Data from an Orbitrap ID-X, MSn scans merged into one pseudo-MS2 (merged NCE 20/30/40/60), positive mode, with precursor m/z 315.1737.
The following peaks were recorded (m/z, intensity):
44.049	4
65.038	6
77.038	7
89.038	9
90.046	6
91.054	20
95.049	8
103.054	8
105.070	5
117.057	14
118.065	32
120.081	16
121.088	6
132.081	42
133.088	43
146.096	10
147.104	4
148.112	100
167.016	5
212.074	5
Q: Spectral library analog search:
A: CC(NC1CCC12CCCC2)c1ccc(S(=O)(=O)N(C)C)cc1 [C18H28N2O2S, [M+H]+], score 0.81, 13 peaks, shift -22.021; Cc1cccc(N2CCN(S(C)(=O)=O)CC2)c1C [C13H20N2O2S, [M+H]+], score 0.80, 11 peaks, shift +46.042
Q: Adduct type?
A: [M+H]+
Q: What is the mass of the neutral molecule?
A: 314.1664
Q: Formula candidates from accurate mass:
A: C15H26N2O3S (0.0 ppm), C14H28ClFO4 (+1.3 ppm), C8H26N8OS2 (-2.2 ppm), C12H27FN2O4S (-3.6 ppm), C10H21F3N6O2 (-4.4 ppm); 18 CHNOPSFCl formulas within 5 ppm
Q: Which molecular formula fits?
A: C15H26N2O3S
Q: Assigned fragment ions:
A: 148.112 C10H14N+; 133.088 C9H11N+; 132.081 C9H10N+
Q: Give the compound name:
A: 4-{1-[(3-hydroxy-3-methylbutyl)amino]ethyl}-N,N-dimethylbenzene-1-sulfonamide
Q: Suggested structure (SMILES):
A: CC(NCCC(C)(C)O)c1ccc(S(=O)(=O)N(C)C)cc1
